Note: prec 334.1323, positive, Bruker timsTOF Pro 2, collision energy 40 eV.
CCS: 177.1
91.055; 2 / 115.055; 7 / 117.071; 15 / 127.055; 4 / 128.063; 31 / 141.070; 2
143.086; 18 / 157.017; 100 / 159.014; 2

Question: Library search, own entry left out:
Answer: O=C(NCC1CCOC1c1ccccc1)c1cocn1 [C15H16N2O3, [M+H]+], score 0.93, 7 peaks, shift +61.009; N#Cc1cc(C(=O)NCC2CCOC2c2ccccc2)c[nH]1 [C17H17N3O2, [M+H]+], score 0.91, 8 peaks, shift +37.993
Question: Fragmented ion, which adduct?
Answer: [M+H]+
Question: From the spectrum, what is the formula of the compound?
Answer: C17H20ClN3O2
Question: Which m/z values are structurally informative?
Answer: 91.055 = benzyl/tropylium
Question: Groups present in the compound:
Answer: amide, benzene ring, pyrazole, aryl chloride
Question: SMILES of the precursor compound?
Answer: Cc1c(Cl)c(C(=O)NCC2CCC(c3ccccc3)O2)nn1C
